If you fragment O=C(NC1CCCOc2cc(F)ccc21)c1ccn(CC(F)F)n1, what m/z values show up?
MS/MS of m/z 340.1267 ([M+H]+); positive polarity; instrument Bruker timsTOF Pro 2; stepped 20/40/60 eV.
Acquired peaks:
mz_array = np.array([109.0453,117.0703,125.0402,137.0766,150.0484,159.0372,165.0718,176.0638])
intensity_array = np.array([365,27,224,115,45,890,999,402])
